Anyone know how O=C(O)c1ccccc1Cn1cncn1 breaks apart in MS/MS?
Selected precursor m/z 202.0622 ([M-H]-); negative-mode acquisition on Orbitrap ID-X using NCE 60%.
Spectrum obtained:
40.0064(17)
68.0252(100) "C2H2N3-"
131.0615(10)
